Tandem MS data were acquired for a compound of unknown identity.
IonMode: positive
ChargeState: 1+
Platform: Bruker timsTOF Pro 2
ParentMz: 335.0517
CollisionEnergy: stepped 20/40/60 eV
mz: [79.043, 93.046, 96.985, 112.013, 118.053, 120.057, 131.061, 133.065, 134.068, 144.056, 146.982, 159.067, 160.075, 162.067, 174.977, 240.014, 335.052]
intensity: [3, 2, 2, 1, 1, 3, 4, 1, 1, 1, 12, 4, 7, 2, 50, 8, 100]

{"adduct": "[M+H]+", "neutral_mass": "334.0433", "precursor_ion": "C15H10ClF2N4O+", "fragments": "240.014 C10H5ClF2N3+, 174.977 C7H2ClF2O+, 146.982 C6H2ClF2+", "formula": "C15H9ClF2N4O", "rdbe": "12", "groups": "amide, benzene ring, pyridine, pyrazole, aryl fluoride, aryl chloride", "smiles": "O=C(Nc1ccnn1-c1ccncc1)c1ccc(F)c(Cl)c1F", "name": "3-chloro-2,4-difluoro-N-[1-(pyridin-4-yl)-1H-pyrazol-5-yl]benzamide"}
